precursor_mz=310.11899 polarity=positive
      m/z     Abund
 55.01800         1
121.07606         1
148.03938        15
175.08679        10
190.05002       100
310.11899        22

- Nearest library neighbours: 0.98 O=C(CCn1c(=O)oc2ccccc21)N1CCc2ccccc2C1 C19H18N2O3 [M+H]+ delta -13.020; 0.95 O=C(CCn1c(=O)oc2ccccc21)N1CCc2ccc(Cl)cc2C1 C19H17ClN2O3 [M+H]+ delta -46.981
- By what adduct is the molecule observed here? [M+H]+
- Candidate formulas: C17H15N3O3 (+1.2 ppm), C10H21ClN5O2P (-1.4 ppm), C12H18F3N3OS (-1.8 ppm), C15H17F2N3S (+1.9 ppm); 20 CHNOPSFCl formulas within 5 ppm
- Assigned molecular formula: C17H15N3O3
- Note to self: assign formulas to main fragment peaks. 190.05002 C10H8NO3+, 175.08679 C10H11N2O+, 148.03938 C8H6NO2+
- Which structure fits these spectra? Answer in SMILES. O=C(CCn1c(=O)oc2ccccc21)NN=Cc1ccccc1
- Instrument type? Orbitrap ID-X
- Energy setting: NCE 15
